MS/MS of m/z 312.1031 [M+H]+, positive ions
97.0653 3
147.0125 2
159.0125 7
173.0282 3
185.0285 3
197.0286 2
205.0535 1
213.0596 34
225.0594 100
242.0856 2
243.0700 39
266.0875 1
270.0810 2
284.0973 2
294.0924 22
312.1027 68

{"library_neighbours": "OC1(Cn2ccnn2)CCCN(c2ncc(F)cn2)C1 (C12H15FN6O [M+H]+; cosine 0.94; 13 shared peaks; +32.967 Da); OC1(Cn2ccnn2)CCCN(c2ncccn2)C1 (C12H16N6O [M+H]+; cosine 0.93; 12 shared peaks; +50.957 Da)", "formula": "C13H15ClFN5O", "smiles": "c1(N2CCCC(O)(Cn3ccnn3)C2)ncc(Cl)cc1F", "instrument": "Bruker timsTOF Pro 2", "collision_energy": "20 eV"}
